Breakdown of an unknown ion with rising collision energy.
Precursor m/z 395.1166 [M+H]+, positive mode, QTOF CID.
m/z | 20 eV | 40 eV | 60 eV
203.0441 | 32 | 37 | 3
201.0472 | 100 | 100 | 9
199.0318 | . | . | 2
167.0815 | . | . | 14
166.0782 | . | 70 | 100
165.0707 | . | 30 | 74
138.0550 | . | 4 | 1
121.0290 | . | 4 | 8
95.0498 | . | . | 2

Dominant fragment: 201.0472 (C13H10Cl+) at low energy, 166.0782 (C13H10+) at high energy.
- what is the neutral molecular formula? C22H19ClN2O3
- Tentative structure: NC(=O)c1ccc(OCC(=O)NC(c2ccccc2)c2ccc(Cl)cc2)cc1
